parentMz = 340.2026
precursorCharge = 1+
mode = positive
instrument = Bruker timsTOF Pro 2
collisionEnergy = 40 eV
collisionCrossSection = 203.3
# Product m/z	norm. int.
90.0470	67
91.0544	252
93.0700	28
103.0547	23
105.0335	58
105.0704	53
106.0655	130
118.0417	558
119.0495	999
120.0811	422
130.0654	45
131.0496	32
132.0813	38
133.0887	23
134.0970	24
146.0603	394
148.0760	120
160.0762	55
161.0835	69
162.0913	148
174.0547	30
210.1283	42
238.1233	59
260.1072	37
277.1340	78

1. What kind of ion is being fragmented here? [M+H]+
2. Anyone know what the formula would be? C20H25N3O2
3. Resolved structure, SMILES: CCc1ccccc1NC(=O)CNC(=O)c1ccc(CN(C)C)cc1
